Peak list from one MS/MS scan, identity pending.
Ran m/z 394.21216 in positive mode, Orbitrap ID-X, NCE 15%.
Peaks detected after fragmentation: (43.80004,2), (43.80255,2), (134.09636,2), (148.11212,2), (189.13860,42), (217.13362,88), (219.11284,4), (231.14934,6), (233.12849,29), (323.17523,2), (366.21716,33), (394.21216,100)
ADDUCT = [M+H]+
FORMULA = C23H27N3O3
SMILES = O=C1NCCCN(CCC(=O)N2CCOc3ccccc32)C1Cc1ccccc1
NAME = 3-benzyl-4-[3-(3,4-dihydro-2H-1,4-benzoxazin-4-yl)-3-oxopropyl]-1,4-diazepan-2-one
